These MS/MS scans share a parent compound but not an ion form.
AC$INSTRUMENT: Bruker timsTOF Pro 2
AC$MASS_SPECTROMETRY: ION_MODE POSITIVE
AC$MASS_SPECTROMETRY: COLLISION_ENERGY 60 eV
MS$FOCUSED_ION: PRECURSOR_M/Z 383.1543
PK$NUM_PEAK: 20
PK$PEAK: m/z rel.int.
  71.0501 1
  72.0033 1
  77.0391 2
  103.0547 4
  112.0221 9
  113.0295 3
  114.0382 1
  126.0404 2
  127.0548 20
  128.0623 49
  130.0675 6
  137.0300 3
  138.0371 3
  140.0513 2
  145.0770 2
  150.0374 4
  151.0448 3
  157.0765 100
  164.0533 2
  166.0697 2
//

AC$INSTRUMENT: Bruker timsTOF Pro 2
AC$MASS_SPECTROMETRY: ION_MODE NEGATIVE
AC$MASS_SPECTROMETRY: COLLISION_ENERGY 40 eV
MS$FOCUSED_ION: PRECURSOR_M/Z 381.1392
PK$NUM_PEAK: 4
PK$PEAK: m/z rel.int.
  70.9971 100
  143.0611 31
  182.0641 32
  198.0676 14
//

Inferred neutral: 382.1470 from 383.1543 as [M+H]+; 382.1465 from 381.1392 as [M-H]-
Question: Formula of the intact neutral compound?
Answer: C20H22N4O2S
Question: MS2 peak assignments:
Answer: from the [M+H]+ precursor, 157.0765 C10H9N2+; 150.0374 C8H8NS+; 137.0300 C7H7NS+; 113.0295 C5H7NS+; 112.0221 C5H6NS+
Question: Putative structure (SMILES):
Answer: Cc1nc(C2CCCOC2)sc1C(=O)NCc1ccc(-c2ccn[nH]2)cc1
